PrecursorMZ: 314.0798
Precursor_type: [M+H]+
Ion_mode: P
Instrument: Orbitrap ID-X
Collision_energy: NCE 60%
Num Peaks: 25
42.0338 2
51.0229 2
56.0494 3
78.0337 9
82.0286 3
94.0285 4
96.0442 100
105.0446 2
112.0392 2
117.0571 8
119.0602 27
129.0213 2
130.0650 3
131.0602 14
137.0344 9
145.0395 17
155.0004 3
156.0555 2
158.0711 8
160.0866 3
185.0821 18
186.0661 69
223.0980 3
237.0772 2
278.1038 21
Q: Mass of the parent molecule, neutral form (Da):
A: 313.0730
Q: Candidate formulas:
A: C15H12ClN5O (-1.6 ppm), C18H10F3NO (+3.4 ppm), C16H7N7O (+4.2 ppm), C20H11NO3 (-4.4 ppm), C12H12FN3O6 (+4.8 ppm); 31 CHNOPSFCl formulas within 5 ppm
Q: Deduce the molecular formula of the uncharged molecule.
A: C15H12ClN5O
Q: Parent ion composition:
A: C15H13ClN5O+
Q: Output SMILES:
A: Cc1c(C(=O)Nc2cccnc2Cl)cnn1-c1ccccn1
